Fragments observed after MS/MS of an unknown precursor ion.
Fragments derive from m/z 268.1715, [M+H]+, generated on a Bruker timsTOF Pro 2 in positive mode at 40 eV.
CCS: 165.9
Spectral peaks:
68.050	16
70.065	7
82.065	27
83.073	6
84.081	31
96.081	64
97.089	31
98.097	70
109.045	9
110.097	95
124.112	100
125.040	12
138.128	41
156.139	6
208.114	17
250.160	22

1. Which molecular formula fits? C15H22FNO2
2. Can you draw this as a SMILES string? CCC(O)CN1CCC(Oc2cccc(F)c2)CC1
